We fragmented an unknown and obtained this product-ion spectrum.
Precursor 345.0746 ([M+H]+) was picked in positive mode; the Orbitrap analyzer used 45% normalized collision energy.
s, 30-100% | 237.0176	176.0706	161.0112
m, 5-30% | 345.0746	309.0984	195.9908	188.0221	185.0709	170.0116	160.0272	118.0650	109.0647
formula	C16H13ClN4O3
smiles	COc1cnn(-c2cc(Oc3ccc(C)cc3)ncn2)c(=O)c1Cl
